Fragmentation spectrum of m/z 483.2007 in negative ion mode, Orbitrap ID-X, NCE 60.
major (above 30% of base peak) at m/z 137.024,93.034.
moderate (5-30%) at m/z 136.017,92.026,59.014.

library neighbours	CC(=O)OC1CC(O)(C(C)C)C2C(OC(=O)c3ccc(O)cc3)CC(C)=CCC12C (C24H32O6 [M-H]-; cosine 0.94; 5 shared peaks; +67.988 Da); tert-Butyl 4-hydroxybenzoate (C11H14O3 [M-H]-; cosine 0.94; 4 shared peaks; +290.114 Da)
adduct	[M+Cl]-
formula	C21H36O10
fragments	137.024 C7H5O3-; 136.017 C7H4O3-; 93.034 C6H5O-; 92.026 C6H4O-; 59.014 C2H3O2-
diagnostic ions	59.014 = acetate or sugar cross-ring ion
np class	Terpenoids > Monoterpenoids > Acyclic monoterpenoids
smiles	C1(O)C(OCC2OC(OCC=C(C)CCC=C(C)C)C(O)C(O)C2O)OCC1(O)CO
main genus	Hypoxis
